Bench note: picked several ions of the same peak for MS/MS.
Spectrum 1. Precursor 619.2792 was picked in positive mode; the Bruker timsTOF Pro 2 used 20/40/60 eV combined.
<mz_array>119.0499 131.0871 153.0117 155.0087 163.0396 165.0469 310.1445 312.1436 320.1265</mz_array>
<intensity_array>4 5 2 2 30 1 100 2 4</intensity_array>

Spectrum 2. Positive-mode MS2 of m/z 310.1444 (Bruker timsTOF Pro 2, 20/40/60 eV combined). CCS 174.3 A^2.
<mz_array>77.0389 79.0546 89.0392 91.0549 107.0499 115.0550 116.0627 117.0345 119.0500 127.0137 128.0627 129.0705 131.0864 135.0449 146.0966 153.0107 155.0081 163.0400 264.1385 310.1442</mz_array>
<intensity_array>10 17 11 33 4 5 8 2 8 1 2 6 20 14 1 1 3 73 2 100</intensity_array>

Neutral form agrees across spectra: 309.1360 from 619.2792 as [2M+H]+; 309.1371 from 310.1444 as [M+H]+.
- Candidate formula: C19H19NO3
- Annotated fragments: from the [M+H]+ precursor, 163.0400 C9H7O3+, 135.0449 C8H7O2+, 131.0864 C10H11+, 91.0549 C7H7+, 79.0546 C6H7+
- SMILES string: CC1Cc2ccccc2CN1C(=O)c1cccc(CC(=O)O)c1
- Name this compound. 2-[3-(3-methyl-1,2,3,4-tetrahydroisoquinoline-2-carbonyl)phenyl]acetic acid
